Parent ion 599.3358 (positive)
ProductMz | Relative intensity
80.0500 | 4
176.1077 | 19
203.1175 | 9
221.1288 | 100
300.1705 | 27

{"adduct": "[2M+H]+", "formula": "C17H21N3O2", "fragments": "300.1705 C17H22N3O2+, 221.1288 C12H17N2O2+, 203.1175 C12H15N2O+, 176.1077 C11H14NO+, 80.0500 C5H6N+", "smiles": "COc1ccccc1N1CCCC(NCc2cc[nH]c2)C1=O", "instrument": "Bruker timsTOF Pro 2", "collision_energy": "20/40/60 eV combined", "ccs": "238.3"}
